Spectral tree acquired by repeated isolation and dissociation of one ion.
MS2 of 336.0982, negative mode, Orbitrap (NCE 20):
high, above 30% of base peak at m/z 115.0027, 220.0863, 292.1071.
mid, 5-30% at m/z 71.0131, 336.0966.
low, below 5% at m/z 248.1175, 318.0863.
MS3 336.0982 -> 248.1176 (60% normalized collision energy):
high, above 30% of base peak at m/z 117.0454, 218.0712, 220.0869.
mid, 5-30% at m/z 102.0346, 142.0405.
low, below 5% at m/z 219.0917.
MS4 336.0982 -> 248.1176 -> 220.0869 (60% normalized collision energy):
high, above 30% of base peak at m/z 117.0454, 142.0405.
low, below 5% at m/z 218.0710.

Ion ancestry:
C18H14N3O4- -(C2O4)-> C16H14N3- -(C2H4)-> C14H10N3-
- Precursor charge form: [M-H]-
- Neutral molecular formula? C18H15N3O4
- Any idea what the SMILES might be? O=C(O)CC(Nc1nc(-c2ccccc2)nc2ccccc12)C(=O)O
